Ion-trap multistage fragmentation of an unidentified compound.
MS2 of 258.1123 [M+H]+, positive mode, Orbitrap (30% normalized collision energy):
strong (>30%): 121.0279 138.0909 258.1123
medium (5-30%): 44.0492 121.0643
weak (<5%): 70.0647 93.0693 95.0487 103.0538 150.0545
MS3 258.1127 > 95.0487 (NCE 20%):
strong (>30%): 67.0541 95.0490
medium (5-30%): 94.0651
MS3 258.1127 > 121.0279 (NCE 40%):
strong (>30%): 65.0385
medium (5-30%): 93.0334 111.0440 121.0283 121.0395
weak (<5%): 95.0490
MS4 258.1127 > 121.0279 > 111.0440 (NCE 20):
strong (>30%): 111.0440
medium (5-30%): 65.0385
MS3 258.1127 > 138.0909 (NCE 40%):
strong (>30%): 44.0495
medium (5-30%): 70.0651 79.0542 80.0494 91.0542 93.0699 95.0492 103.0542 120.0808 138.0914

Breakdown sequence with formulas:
C15H16NO3+ -(C9H9NO2)-> C6H7O+
C15H16NO3+ -(C8H11NO)-> C7H5O2+
C15H16NO3+ -(C7H4O2)-> C8H12NO+
- State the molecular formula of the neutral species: C15H15NO3
- Give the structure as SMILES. O=C(c1ccccc1O)N1CCC(c2ccco2)C1
